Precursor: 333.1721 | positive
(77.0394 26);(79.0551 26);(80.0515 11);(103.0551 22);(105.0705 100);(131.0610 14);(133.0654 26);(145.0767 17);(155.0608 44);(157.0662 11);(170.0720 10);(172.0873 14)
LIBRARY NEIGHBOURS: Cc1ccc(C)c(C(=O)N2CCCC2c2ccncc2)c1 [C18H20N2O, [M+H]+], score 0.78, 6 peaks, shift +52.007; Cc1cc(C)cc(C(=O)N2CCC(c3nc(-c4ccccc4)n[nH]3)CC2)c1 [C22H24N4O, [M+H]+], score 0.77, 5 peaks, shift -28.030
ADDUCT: [M+H]+
FORMULA: C20H20N4O
DIAGNOSTIC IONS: 77.0394 = phenyl
SMILES: Cc1cc(C)cc(C(=O)N2CCc3nc[nH]c3C2c2cccnc2)c1
INSTRUMENT: Bruker timsTOF Pro 2
COLLISION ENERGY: 60 eV
CCS: 188.3
